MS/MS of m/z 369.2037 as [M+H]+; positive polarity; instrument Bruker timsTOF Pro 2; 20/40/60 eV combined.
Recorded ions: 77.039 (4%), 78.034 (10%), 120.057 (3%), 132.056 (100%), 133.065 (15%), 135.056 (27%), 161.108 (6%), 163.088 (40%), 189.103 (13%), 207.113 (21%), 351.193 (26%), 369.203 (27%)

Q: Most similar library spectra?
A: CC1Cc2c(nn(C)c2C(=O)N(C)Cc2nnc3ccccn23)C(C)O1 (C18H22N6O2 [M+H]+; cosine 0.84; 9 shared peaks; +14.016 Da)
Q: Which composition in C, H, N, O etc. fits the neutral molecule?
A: C19H24N6O2
Q: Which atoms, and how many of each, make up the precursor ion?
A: C19H25N6O2+
Q: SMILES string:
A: CCn1nc2c(c1C(=O)N(C)Cc1nnc3ccccn13)CC(C)OC2C
